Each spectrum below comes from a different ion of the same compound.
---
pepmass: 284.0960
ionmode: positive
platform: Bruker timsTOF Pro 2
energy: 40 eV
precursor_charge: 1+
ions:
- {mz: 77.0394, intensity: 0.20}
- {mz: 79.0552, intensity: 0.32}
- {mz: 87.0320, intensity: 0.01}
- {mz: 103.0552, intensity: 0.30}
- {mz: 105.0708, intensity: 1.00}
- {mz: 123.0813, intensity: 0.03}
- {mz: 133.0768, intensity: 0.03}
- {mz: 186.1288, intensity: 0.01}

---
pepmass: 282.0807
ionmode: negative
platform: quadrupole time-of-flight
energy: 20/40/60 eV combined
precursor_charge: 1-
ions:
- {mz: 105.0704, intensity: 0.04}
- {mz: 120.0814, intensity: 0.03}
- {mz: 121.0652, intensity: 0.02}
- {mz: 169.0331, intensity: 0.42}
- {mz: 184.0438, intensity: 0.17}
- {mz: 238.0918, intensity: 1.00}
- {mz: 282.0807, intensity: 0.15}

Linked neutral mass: 283.0887 from 284.0960 as [M+H]+, 283.0880 from 282.0807 as [M-H]-
Question: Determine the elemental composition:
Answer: C13H17NO4S
Question: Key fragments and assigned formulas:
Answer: from the [M-H]- precursor, 238.0918 C12H16NO2S-; 184.0438 C8H10NO2S-; 169.0331 C8H9O2S-; 105.0704 C8H9-
Question: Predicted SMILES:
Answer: S(=O)(=O)(c1cccc(CC)c1)N1CCC(C(=O)O)C1
